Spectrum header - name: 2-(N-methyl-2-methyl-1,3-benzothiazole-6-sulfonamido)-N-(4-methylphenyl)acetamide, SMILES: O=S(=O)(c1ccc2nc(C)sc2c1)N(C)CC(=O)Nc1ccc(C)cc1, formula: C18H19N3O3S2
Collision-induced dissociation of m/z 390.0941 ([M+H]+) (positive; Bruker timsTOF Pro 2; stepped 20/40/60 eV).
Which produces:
mz: 108.0031; 148.0224; 149.0303; 164.0175; 176.0290; 211.9845; 255.0267; 390.0962
Relative: 3; 19; 67; 3; 6; 24; 14; 100
ion: -; C8H6NS+; C8H7NS+; -; -; C8H6NO2S2+; -; C18H20N3O3S2+
